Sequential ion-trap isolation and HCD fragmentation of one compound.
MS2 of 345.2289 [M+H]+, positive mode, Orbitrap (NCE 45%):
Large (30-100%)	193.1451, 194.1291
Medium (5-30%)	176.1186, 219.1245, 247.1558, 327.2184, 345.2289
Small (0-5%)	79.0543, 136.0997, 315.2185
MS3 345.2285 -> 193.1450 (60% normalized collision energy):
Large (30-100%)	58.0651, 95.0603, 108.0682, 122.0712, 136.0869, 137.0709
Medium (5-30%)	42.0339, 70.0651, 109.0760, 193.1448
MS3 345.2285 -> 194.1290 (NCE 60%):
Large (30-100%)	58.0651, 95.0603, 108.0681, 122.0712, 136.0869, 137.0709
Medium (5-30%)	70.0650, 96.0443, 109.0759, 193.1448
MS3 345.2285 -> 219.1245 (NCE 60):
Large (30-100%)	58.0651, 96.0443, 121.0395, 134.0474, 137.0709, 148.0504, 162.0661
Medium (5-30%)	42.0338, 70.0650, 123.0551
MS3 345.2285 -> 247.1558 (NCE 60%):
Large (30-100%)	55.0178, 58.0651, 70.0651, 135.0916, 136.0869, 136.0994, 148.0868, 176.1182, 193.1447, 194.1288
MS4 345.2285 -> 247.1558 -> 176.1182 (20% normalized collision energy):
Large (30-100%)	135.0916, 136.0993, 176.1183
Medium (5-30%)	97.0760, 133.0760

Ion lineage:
C19H29N4O2+ -(C9H12O2)-> C10H17N4+
C19H29N4O2+ -(C8H14O)-> C11H15N4O+
C19H29N4O2+ -(C6H10O)-> C13H19N4O+ -(C3H5NO)-> C10H14N3+
- Proposed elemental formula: C19H28N4O2
- Proposed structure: CN1CCN(c2ccnc(NC(=O)C3CC3C3CCOCC3)c2)CC1
